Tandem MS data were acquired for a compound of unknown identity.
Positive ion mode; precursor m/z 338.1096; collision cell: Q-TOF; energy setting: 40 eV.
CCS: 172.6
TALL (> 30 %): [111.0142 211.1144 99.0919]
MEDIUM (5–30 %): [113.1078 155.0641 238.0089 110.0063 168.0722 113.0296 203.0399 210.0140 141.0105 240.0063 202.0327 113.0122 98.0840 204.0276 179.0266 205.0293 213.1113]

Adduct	[M+H]+
Formula	C16H20ClN3OS
Smiles	CC1CN(Cc2csc(COc3ccc(Cl)cc3)n2)CCN1
